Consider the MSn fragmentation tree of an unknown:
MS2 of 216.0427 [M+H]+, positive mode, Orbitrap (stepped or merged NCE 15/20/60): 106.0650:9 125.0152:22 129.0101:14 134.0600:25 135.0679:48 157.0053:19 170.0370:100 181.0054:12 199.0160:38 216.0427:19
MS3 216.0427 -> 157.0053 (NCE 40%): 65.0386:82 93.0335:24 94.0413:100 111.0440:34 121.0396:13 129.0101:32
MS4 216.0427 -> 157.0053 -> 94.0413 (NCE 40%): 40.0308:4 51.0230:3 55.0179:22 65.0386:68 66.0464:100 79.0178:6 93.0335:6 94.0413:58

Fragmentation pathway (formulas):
C9H11ClNO3+ -(C2H5NO)-> C7H6ClO2+ -(CClO)-> C6H6O+
Q: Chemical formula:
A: C9H10ClNO3
Q: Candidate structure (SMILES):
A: NC(Cc1ccc(O)c(Cl)c1)C(=O)O
Q: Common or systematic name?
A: 3-Chloro-L-tyrosine
